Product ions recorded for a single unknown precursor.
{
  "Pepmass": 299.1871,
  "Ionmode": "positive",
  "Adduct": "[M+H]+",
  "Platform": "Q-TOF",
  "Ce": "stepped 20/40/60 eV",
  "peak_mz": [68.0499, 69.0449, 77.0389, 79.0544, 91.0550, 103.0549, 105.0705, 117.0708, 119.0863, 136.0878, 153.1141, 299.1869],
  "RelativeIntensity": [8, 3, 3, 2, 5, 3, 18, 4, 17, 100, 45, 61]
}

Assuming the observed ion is [M+H]+, M is 299.1871 - 1.0073 = 298.1798 Da.
formula_candidates=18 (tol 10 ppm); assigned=C17H22N4O; error=+1.6 ppm; rdbe=9
Proposed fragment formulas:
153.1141 C7H13N4+, loss of C10H10O
136.0878 C7H10N3+, loss of C10H13NO
119.0863 C9H11+, loss of C8H12N4O
117.0708 C9H9+, loss of C8H14N4O
105.0705 C8H9+, loss of C9H14N4O
91.0550 C7H7+, loss of C10H16N4O; benzyl/tropylium
68.0499 C4H6N+, loss of C13H17N3O
Candidate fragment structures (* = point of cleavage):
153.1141 *NC1CCCn2nc(C)nc21
136.0878 *C1CCCn2nc(C)nc21
119.0863 *CCc1cccc(C)c1
117.0708 *CCc1cccc(C)c1
The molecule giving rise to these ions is Cc1cccc(CCC(=O)NC2CCCn3nc(C)nc32)c1 (C17H22N4O).
